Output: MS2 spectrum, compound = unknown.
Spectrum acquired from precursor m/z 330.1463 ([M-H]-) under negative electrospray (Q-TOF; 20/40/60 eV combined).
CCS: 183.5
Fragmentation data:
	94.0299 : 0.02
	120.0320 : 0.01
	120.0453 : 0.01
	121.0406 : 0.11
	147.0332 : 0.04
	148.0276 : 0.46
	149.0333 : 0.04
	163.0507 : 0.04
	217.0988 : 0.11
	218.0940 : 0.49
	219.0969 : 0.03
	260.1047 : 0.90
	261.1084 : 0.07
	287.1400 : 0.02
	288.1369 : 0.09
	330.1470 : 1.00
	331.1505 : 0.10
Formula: C17H21N3O4
Groups: amide, lactam, benzene ring, pyrrolidine
Smiles: C1(=O)COc2ccc(NC(=O)C3CCCN3C(=O)C(C)C)cc2N1
